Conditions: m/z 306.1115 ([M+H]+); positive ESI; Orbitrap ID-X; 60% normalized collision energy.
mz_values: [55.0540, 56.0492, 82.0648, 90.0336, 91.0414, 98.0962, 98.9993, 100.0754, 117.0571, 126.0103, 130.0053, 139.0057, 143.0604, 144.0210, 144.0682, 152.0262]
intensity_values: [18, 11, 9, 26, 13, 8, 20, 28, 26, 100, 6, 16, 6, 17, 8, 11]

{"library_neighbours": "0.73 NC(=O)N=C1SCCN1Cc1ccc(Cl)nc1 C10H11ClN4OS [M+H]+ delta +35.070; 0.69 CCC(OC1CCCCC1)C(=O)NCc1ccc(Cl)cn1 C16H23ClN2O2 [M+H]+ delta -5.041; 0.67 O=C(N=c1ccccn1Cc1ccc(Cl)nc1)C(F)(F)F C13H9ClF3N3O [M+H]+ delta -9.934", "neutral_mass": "305.1043", "candidate_formulas": "C10H21ClFNO6 (+0.3 ppm), C9H21F2N3O2S2 (-0.3 ppm), C14H16ClN5O (-0.4 ppm), C8H17F2N3O7 (+2.5 ppm); 25 CHNOPSFCl formulas within 5 ppm", "formula": "C14H16ClN5O", "precursor_ion": "C14H17ClN5O+", "fragments": "126.0103 C6H5ClN+; 100.0754 C5H10NO+; 90.0336 C6H4N+", "smiles": "O=C1CCCCN1Cc1cn(Cc2cncc(Cl)c2)nn1"}
